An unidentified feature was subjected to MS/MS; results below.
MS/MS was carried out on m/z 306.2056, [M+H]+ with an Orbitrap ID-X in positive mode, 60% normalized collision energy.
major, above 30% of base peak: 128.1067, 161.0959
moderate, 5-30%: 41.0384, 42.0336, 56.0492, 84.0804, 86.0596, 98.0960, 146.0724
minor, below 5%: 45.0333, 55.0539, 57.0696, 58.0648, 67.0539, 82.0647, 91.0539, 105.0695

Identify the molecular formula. C18H27NO3
Propose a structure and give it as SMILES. CC(CN1CCOCC1)OC(=O)c1ccc(C(C)(C)C)cc1
